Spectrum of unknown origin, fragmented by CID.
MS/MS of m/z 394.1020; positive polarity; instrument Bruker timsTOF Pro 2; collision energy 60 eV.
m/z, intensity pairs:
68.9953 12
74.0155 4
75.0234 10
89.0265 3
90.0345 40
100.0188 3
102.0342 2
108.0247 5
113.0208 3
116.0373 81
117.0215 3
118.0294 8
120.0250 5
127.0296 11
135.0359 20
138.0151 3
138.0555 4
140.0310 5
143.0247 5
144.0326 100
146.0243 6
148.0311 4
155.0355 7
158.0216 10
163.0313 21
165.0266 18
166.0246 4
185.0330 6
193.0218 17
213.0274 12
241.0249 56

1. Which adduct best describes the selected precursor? [M+H]+
2. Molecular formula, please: C18H14F3N3O4
3. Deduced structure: O(C)c1ccc(OC)cc1NC(=O)c1ccc(-c2noc(C(F)(F)F)n2)cc1
4. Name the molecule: N-(2,5-dimethoxyphenyl)-4-[5-(trifluoromethyl)-1,2,4-oxadiazol-3-yl]benzamide
